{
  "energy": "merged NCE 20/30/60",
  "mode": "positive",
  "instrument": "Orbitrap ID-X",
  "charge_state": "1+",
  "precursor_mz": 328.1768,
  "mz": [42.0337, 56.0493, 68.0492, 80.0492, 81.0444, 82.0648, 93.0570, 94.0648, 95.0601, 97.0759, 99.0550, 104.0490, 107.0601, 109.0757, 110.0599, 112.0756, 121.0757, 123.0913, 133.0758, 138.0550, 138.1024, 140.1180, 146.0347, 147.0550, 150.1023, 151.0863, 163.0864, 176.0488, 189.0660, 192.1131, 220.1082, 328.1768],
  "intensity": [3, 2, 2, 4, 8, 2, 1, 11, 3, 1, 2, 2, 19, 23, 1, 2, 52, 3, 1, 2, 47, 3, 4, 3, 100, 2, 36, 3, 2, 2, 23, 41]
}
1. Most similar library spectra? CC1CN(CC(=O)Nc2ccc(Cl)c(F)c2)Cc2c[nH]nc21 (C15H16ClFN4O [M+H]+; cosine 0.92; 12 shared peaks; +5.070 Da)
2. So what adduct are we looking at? [M+H]+
3. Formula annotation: C17H21N5O2
4. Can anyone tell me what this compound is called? N-(3-acetamidophenyl)-2-{7-methyl-2H,4H,5H,6H,7H-pyrazolo[4,3-c]pyridin-5-yl}acetamide
5. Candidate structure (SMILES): n1cc2c([nH]1)C(C)CN(CC(=O)Nc1cccc(NC(C)=O)c1)C2
